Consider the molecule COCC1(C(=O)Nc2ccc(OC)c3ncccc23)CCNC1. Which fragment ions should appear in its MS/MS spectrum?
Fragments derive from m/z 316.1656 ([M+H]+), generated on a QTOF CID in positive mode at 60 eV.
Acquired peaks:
strong (>30%): 158.0484 [C9H6N2O+] 159.0557 [C9H7N2O+] 160.0635 [C9H8N2O+] 172.0633 [C10H8N2O+] 186.0432 [C10H6N2O2+]
medium (5-30%): 82.0652 [C5H8N+] 110.0602 [C6H8NO+] 171.0562 [C10H7N2O+]
